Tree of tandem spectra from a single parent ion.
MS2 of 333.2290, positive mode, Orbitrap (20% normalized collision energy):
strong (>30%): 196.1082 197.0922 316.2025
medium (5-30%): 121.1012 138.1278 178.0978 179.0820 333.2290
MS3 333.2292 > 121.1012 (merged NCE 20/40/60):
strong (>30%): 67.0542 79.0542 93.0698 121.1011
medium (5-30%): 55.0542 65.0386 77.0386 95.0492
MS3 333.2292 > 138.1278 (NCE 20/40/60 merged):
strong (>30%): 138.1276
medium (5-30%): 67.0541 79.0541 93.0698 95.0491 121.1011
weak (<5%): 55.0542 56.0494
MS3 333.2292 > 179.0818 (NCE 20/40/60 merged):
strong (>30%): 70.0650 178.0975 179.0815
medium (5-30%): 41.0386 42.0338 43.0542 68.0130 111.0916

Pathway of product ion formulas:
C18H29N4O2+ -(C9H16N4O2)-> C9H13+
C18H29N4O2+ -(C9H13N3O2)-> C9H16N+
C18H29N4O2+ -(C9H18N2)-> C9H11N2O2+
How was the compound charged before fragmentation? [M+H]+. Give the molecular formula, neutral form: C18H28N4O2. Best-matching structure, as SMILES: C1C(N)CC2CCCC1C2NC(=O)c1c(C)nc(C(C)C)[nH]c1=O.
